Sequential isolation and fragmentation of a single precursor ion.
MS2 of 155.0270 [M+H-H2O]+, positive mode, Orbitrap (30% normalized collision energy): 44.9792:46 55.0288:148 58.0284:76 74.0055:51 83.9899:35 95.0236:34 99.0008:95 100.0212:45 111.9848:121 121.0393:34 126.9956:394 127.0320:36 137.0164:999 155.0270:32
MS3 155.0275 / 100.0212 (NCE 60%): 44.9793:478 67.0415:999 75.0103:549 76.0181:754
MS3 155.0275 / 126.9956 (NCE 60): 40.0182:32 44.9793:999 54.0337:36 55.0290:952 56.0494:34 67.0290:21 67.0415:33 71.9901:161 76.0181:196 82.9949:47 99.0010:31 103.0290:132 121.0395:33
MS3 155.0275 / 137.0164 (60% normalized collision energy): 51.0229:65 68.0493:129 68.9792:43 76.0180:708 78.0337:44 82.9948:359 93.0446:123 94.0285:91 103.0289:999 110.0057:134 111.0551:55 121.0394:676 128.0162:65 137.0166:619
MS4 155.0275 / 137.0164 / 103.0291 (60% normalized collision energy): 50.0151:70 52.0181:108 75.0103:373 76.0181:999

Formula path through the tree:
C6H7N2OS+, minus C2HNO gives C4H6NS+
C6H7N2OS+, minus C2H4 gives C4H3N2OS+
C6H7N2OS+, minus H2O gives C6H5N2S+, minus H2S gives C6H3N2+
FORMULA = C6H8N2O2S
SMILES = CCNc1scnc1C(=O)O
